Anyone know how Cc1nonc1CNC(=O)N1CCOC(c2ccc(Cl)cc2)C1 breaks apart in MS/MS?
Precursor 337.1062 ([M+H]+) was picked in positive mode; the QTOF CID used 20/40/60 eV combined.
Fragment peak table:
strong (>30%): 198.0687
medium (5-30%): 337.1070 153.0335 130.0660 125.0162 119.0733 103.0552
CCS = 178.9
